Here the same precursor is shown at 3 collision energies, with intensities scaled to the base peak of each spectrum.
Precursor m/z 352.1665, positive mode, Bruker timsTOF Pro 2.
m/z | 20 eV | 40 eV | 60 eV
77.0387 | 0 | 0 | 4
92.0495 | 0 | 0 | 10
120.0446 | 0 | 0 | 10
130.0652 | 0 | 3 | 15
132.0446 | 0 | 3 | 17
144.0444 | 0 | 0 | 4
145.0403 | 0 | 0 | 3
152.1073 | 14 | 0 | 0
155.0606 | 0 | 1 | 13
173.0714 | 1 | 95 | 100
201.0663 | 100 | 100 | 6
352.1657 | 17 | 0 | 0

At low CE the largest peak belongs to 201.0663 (C11H9N2O2+); by high CE, 173.0714 (C10H9N2O+) is largest.
Q: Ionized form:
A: [M+H]+
Q: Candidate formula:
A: C20H21N3O3
Q: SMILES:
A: Cc1ccc(OCCNC(=O)CCc2nc3ccccc3c(=O)[nH]2)cc1
